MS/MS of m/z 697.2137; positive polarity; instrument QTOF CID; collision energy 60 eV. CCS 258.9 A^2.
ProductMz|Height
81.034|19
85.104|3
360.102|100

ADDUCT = [2M+Na]+
FORMULA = C20H16FNO3
GROUPS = amide; benzene ring; furan; aryl fluoride
SMILES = O=C(C1Cc2ccccc2O1)N(Cc1ccco1)c1cccc(F)c1
